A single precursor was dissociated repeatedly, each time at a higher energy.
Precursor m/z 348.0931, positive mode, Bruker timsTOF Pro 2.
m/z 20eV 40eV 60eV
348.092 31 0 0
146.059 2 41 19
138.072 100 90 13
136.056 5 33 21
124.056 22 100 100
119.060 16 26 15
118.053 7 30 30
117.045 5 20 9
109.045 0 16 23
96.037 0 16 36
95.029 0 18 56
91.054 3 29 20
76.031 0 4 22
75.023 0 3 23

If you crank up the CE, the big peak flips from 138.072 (C8H9FN+) to 124.056 (C7H7FN+).
adduct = [M+H]+
formula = C15H14FN5O2S
smiles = CCN(c1cccc(F)c1)S(=O)(=O)c1cccc(-n2cnnn2)c1
name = N-ethyl-N-(3-fluorophenyl)-3-(1H-1,2,3,4-tetrazol-1-yl)benzene-1-sulfonamide
